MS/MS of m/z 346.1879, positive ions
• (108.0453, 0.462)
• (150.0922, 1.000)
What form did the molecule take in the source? [M+H]+
What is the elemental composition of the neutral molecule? C17H23N5O3
Connectivity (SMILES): Cc1c(C(=O)N2CC3COCC3(c3nnc(N)o3)C2)ccn1C(C)C
Instrument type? Bruker timsTOF Pro 2
CE: 40 eV
Collision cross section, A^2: 182.9
